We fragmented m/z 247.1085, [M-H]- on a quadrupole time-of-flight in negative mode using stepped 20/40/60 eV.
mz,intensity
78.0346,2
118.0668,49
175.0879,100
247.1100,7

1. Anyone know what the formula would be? C13H16N2O3
2. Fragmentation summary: 175.0879 C10H11N2O-, 118.0668 C8H8N-
3. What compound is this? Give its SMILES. n1cccc(C2CC2C(=O)N(C)CCC(=O)O)c1
